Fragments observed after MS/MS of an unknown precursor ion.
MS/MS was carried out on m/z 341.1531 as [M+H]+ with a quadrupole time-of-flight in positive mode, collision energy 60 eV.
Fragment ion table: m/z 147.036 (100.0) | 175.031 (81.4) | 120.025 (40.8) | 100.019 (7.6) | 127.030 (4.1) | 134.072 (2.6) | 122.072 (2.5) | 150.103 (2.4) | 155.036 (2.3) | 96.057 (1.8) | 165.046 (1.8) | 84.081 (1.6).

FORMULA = C17H17FN6O
GROUPS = amide, benzene ring, piperidine, aryl fluoride
SMILES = Cc1nc(C2CCCCN2C(=O)c2cc3nccnc3cc2F)n[nH]1
